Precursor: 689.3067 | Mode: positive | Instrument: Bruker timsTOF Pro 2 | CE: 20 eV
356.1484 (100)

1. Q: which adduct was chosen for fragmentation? [2M+Na]+
2. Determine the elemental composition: C19H19N5O
3. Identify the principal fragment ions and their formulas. 356.1484 C19H19N5NaO+
